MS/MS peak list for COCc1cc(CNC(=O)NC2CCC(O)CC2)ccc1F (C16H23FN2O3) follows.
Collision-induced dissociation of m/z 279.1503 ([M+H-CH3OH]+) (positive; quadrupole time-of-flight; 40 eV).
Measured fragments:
# Mid
164.050
# High
216.101 139.058 138.072 137.065 118.068 118.065 111.063 81.069
Ion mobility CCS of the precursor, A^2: 168.9
